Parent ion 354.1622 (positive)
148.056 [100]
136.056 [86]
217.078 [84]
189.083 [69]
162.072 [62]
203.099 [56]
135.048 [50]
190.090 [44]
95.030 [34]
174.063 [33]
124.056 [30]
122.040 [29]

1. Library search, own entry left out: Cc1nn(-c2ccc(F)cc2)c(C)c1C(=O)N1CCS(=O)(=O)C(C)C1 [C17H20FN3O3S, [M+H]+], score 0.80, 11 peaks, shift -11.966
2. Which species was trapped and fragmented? [M+H]+
3. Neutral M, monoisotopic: 353.1540
4. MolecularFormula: C20H20FN3O2
5. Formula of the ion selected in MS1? C20H21FN3O2+
6. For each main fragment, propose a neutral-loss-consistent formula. 217.078 C12H10FN2O+, 190.090 C11H11FN2+, 189.083 C11H10FN2+, 95.030 C6H4F+
7. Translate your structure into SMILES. Cc1nn(-c2ccc(F)cc2)c(C)c1C(=O)NCCOc1ccccc1
8. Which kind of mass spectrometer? Bruker timsTOF Pro 2
9. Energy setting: 60 eV
10. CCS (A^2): 190.6
